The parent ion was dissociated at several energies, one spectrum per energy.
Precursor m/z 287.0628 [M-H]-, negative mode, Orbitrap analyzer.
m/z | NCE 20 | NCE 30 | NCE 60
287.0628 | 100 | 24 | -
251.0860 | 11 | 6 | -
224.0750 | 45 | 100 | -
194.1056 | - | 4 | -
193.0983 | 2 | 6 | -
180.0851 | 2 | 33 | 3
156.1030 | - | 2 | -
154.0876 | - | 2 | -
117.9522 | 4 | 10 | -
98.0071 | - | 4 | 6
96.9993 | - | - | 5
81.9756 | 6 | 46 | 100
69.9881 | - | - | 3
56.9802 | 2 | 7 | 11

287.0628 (C12H16ClN2O2S-) is most intense at low collision energy but is overtaken by 81.9756 (C3NS-) at high collision energy.
- Which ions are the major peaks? 251.0860 C12H15N2O2S-; 224.0750 C11H14NO2S-; 81.9756 C3NS-
- Which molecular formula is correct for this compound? C12H17ClN2O2S
- Report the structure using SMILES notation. CCC1(C(=O)O)CCN(Cc2ncc(Cl)s2)CC1
